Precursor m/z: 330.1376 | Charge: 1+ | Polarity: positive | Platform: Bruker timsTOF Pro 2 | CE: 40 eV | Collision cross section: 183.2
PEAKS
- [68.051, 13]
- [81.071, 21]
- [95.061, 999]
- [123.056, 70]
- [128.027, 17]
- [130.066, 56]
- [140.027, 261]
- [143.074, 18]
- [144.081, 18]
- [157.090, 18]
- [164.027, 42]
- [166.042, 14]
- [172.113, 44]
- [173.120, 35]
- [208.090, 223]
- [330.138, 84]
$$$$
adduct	[M+H]+
neutral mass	329.1295
formula	C18H20ClN3O
rdbe	10
smiles	c1cc(Cl)c2c(c1)C1(CCCC1)CN2C(=O)Cc1cnn(C)c1
